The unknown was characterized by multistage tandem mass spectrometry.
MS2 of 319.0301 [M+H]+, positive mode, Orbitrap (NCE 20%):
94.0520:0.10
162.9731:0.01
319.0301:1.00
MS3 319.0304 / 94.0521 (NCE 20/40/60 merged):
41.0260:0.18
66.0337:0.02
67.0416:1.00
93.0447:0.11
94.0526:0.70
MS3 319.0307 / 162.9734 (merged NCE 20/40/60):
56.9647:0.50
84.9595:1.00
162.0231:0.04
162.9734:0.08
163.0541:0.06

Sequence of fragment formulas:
C15H12ClN2O2S+, minus C10H6ClO2S gives C5H6N2+
Which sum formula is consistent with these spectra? C15H11ClN2O2S. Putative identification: 4-chloro-N-pyridin-3-ylnaphthalene-1-sulfonamide. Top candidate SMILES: O=S(=O)(Nc1cccnc1)c1ccc(Cl)c2ccccc12.
